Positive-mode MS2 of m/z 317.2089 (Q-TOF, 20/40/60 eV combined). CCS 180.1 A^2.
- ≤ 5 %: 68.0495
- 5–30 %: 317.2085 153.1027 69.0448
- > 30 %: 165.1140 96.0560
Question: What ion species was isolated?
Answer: [M+H]+
Question: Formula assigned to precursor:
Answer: C16H25N6O+
Question: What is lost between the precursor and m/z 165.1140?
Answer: C8H12N2O
Question: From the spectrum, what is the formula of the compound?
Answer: C16H24N6O
Question: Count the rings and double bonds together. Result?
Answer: 8
Question: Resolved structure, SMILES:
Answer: Cn1ncc(CN2CCC(Oc3ccnc(CN(C)C)c3)C2)n1
Question: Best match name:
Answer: dimethyl({[4-({1-[(2-methyl-2H-1,2,3-triazol-4-yl)methyl]pyrrolidin-3-yl}oxy)pyridin-2-yl]methyl})amine
